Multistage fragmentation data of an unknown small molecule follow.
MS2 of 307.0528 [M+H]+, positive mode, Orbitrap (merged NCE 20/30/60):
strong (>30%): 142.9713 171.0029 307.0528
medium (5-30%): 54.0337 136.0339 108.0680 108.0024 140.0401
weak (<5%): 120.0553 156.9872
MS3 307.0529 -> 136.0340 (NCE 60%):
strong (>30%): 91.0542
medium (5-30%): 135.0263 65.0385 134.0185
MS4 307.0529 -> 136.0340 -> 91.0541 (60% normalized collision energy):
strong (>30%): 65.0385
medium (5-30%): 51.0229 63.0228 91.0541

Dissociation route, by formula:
C12H12ClN6S+ -(C4H4ClN6)-> C8H8S+ -(CHS)-> C7H7+
Q: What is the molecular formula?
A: C12H11ClN6S
Q: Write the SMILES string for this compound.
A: Clc1ccc(SCCNc2ccc3nnnn3n2)cc1
